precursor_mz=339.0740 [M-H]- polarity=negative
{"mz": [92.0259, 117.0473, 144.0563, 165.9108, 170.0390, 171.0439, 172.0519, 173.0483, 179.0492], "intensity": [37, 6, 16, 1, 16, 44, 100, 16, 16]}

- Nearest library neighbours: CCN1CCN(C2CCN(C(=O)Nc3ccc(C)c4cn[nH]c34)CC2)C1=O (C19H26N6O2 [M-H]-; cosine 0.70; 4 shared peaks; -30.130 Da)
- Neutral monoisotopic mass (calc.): 340.0808
- Formula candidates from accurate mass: C16H12N4O5 (+1.5 ppm), C11H18ClF5N2S (+3.9 ppm), C7H14F5N6O2P (-6.8 ppm), C19H14F2N2S (-9.7 ppm); 100 CHNOPSFCl formulas within 10 ppm
- Molecular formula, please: C16H12N4O5
- Main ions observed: 172.0519 C9H6N3O-; 144.0563 C8H6N3-; 117.0473 C7H5N2-
- Which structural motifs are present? carboxylic acid, amide, nitro, benzene ring, pyrazole
- Annotated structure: Cc1ccc(NC(=O)c2cc(C(=O)O)cc([N+](=O)[O-])c2)c2[nH]ncc12
- MS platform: Bruker timsTOF Pro 2
- Collision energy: 60 eV
- Collision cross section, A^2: 183.9
